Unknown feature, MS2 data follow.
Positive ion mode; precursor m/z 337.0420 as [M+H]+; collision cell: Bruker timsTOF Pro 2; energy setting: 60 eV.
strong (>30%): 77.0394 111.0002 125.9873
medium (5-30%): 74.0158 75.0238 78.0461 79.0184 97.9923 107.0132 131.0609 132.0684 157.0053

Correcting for [M+H]+, the parent compound comes out at 337.0420 - 1.0073 = 336.0347 Da.
Elemental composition C15H13ClN2O3S (+3.5 ppm, RDBE 10), picked from 122 formulas within 10 ppm.
Explained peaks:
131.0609 C8H7N2+, loss of C7H7ClO3S
125.9873 C6H3ClO+, loss of C9H11N2O2S
111.0002 C6H4Cl+, loss of C9H10N2O3S
77.0394 C6H5+, loss of C9H9ClN2O3S; phenyl
75.0238 C6H3+, loss of C9H11ClN2O3S
The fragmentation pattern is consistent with c12ccccc1n(S(=O)(=O)c1ccc(Cl)c(OC)c1)c(C)n2, formula C15H13ClN2O3S.
